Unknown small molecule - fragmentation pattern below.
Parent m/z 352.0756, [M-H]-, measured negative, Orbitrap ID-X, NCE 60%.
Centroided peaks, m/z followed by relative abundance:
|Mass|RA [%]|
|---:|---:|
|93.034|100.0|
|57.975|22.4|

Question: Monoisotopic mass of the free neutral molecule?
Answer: 353.0834
Question: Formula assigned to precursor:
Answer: C18H14N3O3S-
Question: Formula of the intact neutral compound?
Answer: C18H15N3O3S
Question: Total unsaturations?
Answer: 13
Question: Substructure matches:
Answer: phenol, methoxy, benzene ring, thiazole
Question: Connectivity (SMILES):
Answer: COc1ccc(O)c(-c2csc3nc(COc4ccccc4)nn23)c1
Question: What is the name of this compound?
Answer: 2-[2-(Phenoxymethyl)thiazolo[3,2-b][1,2,4]triazol-6-yl]-4-methoxyphenol
